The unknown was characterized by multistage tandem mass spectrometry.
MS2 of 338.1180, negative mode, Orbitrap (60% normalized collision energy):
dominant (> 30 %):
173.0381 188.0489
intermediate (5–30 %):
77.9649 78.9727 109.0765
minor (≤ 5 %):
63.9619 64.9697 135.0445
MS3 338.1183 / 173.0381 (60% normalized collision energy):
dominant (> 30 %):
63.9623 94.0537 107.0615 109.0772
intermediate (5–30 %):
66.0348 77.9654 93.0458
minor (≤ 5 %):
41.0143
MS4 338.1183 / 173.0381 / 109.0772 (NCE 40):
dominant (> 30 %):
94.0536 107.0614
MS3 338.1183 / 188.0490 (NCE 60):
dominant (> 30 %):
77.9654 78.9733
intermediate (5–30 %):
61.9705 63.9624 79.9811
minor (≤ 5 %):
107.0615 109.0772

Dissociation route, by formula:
C15H20N3O4S-, minus C9H11NO2 gives C6H9N2O2S-, minus O2S gives C6H9N2-
C15H20N3O4S-, minus C9H10O2 gives C6H10N3O2S-
adduct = [M-H]-
formula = C15H21N3O4S
smiles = Cc1nn(C)c(C)c1S(=O)(=O)NCC1(O)CCCc2occc21
